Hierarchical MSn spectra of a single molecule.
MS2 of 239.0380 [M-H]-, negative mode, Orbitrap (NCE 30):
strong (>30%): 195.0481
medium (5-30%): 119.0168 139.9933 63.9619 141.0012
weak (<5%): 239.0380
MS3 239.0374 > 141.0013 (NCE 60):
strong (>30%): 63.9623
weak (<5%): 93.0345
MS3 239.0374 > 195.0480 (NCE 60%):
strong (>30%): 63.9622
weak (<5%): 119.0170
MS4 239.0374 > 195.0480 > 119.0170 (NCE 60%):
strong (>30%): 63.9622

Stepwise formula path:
C11H11O4S- -(C5H6O2)-> C6H5O2S-
C11H11O4S- -(CO2)-> C10H11O2S- -(C6H4)-> C4H7O2S-
Question: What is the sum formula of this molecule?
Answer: C11H12O4S
Question: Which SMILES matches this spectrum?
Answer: O=C(O)c1ccc(S(=O)(=O)C2CCC2)cc1
Question: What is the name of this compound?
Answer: 4-(cyclobutanesulfonyl)benzoic acid
